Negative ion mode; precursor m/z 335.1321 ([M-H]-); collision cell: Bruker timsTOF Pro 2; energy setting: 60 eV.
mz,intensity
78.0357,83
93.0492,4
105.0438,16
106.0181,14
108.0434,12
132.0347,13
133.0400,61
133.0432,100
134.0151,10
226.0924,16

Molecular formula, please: C16H18F2N4O2. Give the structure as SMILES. CC(c1cccnc1)N(C)C(=O)Nc1cccc(OCC(F)F)n1.
